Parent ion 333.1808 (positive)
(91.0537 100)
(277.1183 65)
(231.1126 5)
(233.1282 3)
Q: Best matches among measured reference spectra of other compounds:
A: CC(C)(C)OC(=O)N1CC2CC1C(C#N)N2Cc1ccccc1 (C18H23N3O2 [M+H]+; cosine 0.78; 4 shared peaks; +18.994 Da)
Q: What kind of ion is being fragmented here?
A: [M+H]+
Q: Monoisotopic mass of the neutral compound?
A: 332.1736
Q: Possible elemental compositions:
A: C18H24N2O4 (-0.3 ppm), C16H26F2N2OS (+0.4 ppm), C10H26ClFN6O3 (-1.1 ppm), C18H30ClFS (-1.7 ppm), C11H24N8O2S (-2.3 ppm); 18 CHNOPSFCl formulas within 5 ppm
Q: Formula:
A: C18H24N2O4
Q: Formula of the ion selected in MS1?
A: C18H25N2O4+
Q: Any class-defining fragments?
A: 91.0537 = benzyl/tropylium
Q: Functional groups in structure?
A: carboxylic acid; tertiary amine; carbamate; benzene ring; piperazine; pyrrolidine
Q: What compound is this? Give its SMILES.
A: C(=O)(O)C1C2CC(CN2C(=O)OC(C)(C)C)N1Cc1ccccc1
Q: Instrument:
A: Orbitrap ID-X
Q: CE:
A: NCE 30%
